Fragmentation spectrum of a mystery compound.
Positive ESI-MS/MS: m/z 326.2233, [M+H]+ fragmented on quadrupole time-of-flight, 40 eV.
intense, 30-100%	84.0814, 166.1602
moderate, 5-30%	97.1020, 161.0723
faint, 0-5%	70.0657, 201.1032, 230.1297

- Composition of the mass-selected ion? C20H28N3O+
- For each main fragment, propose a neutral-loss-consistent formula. 230.1297 C13H16N3O+; 166.1602 C11H20N+; 161.0723 C9H9N2O+; 97.1020 C7H13+; 84.0814 C5H10N+
- Peak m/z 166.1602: C11H20N+
- Provide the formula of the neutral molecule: C20H27N3O
- Which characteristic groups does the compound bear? tertiary amine; benzene ring; pyrimidine
- Output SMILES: Cn1c(CN(CC2CCCCC2)C2CC2)nc2ccccc2c1=O
